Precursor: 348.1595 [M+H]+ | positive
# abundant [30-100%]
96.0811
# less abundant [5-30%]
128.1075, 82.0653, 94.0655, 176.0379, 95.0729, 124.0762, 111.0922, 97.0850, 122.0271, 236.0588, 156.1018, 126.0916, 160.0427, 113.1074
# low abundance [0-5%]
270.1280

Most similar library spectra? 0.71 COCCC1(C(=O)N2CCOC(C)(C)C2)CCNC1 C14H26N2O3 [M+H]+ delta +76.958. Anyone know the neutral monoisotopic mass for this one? 347.1515. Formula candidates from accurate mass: C14H25N3O5S (+2.1 ppm), C11H24ClF2N5O3 (-3.9 ppm), C16H23F2NO5 (-6.4 ppm), C12H24F3N3O3S (+9.1 ppm), C10H27ClN5O4P (+9.5 ppm); 59 CHNOPSFCl formulas within 10 ppm. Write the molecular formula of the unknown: C14H25N3O5S. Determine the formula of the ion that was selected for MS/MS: C14H26N3O5S+. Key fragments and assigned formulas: 176.0379 C6H10NO3S+; 128.1075 C7H14NO+; 96.0811 C6H10N+; 94.0655 C6H8N+; 82.0653 C5H8N+. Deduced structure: CCN(CC(C)C#N)S(=O)(=O)N1CCC(COC)(C(=O)O)CC1. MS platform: Bruker timsTOF Pro 2. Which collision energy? 40 eV. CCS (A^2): 174.5.
